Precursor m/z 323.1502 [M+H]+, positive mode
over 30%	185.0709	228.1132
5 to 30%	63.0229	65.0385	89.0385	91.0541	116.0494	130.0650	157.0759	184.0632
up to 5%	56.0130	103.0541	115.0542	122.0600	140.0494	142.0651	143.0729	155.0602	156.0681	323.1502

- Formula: C18H18N4O2
- What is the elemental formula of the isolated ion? C18H19N4O2+
- Which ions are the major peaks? 228.1132 C13H14N3O+, 185.0709 C11H9N2O+, 184.0632 C11H8N2O+, 157.0759 C10H9N2+, 130.0650 C9H8N+, 116.0494 C8H6N+, 91.0541 C7H7+, 89.0385 C7H5+
- MS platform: Orbitrap ID-X, MSn scans merged into one pseudo-MS2
- Collision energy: NCE 15/20/30/40/60 merged
